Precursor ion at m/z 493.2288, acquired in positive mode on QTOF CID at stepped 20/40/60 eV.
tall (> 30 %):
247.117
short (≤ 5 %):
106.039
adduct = [2M+H]+
formula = C12H14N4O2
fragments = 106.039 C5H4N3+
smiles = c12nnc(-c3ccc[nH]3)n1CC(C(=O)OC)CC2
